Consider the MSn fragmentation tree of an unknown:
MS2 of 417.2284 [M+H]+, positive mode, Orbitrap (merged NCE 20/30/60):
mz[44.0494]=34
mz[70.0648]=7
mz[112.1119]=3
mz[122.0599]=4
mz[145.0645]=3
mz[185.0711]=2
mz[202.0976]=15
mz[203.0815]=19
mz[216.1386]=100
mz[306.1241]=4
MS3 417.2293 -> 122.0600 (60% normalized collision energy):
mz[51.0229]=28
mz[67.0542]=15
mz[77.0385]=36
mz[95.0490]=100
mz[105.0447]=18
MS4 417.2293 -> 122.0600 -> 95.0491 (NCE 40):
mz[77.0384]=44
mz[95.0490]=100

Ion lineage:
C25H29N4O2+ -(C18H21N3O)-> C7H8NO+ -(CHN)-> C6H7O+
What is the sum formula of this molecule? C25H28N4O2
Inferred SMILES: [nH]1c(-c2ccccc2)nc(C(=O)NC2CC3(CCN(C)CC3)Oc3ccccc32)c1C
